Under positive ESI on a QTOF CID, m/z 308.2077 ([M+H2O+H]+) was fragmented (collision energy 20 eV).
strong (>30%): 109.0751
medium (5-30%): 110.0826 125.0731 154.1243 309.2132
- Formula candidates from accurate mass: C15H23N5O (-1.4 ppm), C12H24FN5O2 (-5.3 ppm), C15H28FNOS (+7.9 ppm); 8 CHNOPSFCl formulas within 10 ppm
- Which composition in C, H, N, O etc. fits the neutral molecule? C15H23N5O
- Which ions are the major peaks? 110.0826 C6H10N2+, 109.0751 C6H9N2+
- Substructure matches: tertiary amine; piperidine; pyrazole
- Proposed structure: Cc1nnc(C2CCCN(Cc3cn(C)nc3C)C2C)o1
